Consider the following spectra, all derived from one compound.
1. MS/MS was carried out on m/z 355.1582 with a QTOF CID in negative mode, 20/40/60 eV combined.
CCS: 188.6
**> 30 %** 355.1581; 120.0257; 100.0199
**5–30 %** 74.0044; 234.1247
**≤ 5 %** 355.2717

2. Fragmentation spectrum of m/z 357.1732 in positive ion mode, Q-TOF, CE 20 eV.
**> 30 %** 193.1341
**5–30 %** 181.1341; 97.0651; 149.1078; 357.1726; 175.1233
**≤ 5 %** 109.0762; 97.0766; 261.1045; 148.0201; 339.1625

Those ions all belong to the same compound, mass 356.1655 from 355.1582 as [M-H]-; 356.1659 from 357.1732 as [M+H]+.
1. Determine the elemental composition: C19H21FN4O2
2. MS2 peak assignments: from the [M+H]+ precursor, 193.1341 C11H17N2O+; 181.1341 C10H17N2O+; 175.1233 C11H15N2+; 149.1078 C9H13N2+; 97.0651 C6H9O+
3. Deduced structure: CCn1cc(C2OCCCC2CNC(=O)c2ccc(F)c(C#N)c2)cn1
